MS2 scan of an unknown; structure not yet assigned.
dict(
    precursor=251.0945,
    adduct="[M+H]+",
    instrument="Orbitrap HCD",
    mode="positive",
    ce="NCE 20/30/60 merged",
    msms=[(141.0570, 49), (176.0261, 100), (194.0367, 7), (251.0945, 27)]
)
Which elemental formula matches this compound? C13H15ClN2O. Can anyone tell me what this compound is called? 1-{[(5-chloroquinolin-8-yl)methyl]amino}propan-2-ol. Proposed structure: CC(O)CNCc1ccc(Cl)c2cccnc12.
